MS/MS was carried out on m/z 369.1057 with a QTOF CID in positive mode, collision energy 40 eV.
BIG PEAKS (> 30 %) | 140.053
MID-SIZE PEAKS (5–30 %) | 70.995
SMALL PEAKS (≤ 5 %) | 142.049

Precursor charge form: [M+H]+
Neutral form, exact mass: 368.0977
Possible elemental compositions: C12H21FN4O4S2 (-1.1 ppm), C15H20N4O3S2 (+2.0 ppm), C9H22F2N4O5S2 (-4.2 ppm), C11H22F2O9S (+8.6 ppm); 140 CHNOPSFCl formulas within 10 ppm
Candidate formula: C15H20N4O3S2
Assign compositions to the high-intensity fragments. 140.053 C7H10NS+
Substructures: sulfonamide; thiazole; pyrimidine
What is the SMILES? CC(C)c1nc(Cn2cnc3c(c2=O)CCN(S(C)(=O)=O)C3)cs1
Compound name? 7-methanesulfonyl-3-{[2-(propan-2-yl)-1,3-thiazol-4-yl]methyl}-3H,4H,5H,6H,7H,8H-pyrido[3,4-d]pyrimidin-4-one
